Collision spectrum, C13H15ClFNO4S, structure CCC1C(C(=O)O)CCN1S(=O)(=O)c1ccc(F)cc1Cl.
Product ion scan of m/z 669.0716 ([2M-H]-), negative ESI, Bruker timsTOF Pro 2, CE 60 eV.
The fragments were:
290.0425  100 <C12H14ClFNO2S->; 207.9635  6 <C6H4ClFNO2S->; 192.9524  7; 158.9918  4 <C6H4FO2S->
Ion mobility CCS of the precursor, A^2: 229.8
